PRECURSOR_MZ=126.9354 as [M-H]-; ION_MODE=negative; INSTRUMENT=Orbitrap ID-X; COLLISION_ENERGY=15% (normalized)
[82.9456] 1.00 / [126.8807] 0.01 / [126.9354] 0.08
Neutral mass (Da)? 127.9432. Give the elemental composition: C2H2Cl2O2. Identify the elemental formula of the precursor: C2HCl2O2-. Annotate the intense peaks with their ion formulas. 82.9456 CHCl2-. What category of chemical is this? Organic acids and derivatives > Carboxylic acids and derivatives > Alpha-halocarboxylic acids and derivatives. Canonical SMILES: ClC(Cl)C(=O)O. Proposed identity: Dichloroacetic acid.
